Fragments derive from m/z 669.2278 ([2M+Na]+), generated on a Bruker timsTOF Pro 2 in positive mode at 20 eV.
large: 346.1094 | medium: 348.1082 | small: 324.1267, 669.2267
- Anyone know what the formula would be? C16H21NO4S
- Main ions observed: 346.1094 C16H21NNaO4S+
